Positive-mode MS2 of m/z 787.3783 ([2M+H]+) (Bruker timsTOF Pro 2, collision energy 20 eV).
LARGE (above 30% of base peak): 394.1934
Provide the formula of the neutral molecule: C23H24FN3O2
